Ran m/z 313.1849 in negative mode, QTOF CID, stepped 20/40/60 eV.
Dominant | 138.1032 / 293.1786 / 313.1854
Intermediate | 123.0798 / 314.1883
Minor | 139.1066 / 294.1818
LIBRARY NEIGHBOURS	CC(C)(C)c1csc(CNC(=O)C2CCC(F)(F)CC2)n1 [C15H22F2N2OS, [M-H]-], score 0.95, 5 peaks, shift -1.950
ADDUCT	[M-H]-
FORMULA	C15H24F2N4O
FRAGMENTS	293.1786 C15H22FN4O-, 138.1032 C7H12N3-
RDBE	5
SMILES	CC(C)c1nn(C)cc1NC(=O)NCCC1CCC(F)(F)C1
